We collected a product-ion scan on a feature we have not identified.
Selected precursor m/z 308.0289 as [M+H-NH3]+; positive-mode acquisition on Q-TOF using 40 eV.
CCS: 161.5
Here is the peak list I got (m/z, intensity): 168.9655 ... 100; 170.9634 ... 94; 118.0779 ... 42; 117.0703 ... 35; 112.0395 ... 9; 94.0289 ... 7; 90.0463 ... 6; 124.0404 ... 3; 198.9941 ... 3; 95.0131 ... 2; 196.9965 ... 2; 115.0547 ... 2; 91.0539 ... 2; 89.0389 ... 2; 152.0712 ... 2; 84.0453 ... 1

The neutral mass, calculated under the [M+H-NH3]+ assumption, is 308.0289 + 16.0193 = 324.0482 Da.
Elemental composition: C14H17BrN2O2, +2.6 ppm, RDBE 7.
Key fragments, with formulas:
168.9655 C7H6Br+, loss of C7H9NO2
124.0404 C6H6NO2+, loss of C8H9Br
118.0779 C9H10+, loss of C5H5BrNO2
117.0703 C9H9+, loss of C5H6BrNO2
112.0395 C5H6NO2+, loss of C9H9Br
94.0289 C5H4NO+, loss of C9H11BrO
Rough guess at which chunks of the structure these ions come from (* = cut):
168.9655 *C(*)c1ccc(Br)cc1
124.0404 *CNC(=O)C1CC1C(*)=O
118.0779 *CC(C)c1ccc(*)cc1
117.0703 *CC(C)c1ccc(*)cc1
Everything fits CC(CNC(=O)C1CC1C(N)=O)c1ccc(Br)cc1, a C14H17BrN2O2 molecule.
